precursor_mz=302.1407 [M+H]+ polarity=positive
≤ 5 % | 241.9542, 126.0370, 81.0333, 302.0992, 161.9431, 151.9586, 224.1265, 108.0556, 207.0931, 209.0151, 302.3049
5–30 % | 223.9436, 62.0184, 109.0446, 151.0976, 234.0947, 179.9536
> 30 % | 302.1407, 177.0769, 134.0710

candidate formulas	C11H21F2NO6 (-0.9 ppm), C15H16FN5O (-1.5 ppm), C10H16F5N5 (+2.8 ppm); 16 CHNOPSFCl formulas within 5 ppm
formula	C15H16FN5O
precursor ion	C15H17FN5O+
smiles	O=C(NCc1ccc(F)cc1)NC1CN(c2cnccn2)C1
instrument	Orbitrap ID-X
collision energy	NCE 20%
